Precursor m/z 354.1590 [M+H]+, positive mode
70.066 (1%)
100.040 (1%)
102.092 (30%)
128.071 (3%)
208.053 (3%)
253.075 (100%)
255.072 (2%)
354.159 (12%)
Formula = C17H24ClN3O3
Smiles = COC1CCN(C(=O)NCC2CN(c3ccc(Cl)cc3)CCO2)C1
Instrument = Bruker timsTOF Pro 2
Collision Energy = 20 eV
Ccs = 182.2
